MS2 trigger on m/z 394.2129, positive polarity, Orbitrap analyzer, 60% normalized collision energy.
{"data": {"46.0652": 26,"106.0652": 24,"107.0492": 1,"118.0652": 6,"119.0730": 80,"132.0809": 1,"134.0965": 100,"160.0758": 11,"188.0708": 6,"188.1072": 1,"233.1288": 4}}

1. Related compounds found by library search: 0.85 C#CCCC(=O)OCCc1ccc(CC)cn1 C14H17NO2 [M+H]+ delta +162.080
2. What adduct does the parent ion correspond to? [M+H]+
3. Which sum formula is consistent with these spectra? C23H27N3O3
4. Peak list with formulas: 233.1288 C13H17N2O2+; 188.0708 C11H10NO2+; 160.0758 C10H10NO+; 134.0965 C9H12N+; 119.0730 C8H9N+; 118.0652 C8H8N+; 106.0652 C7H8N+; 46.0652 C2H8N+
5. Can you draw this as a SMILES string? CCc1ccccc1N1CC(C(=O)Nc2ccc(CC(=O)N(C)C)cc2)CC1=O
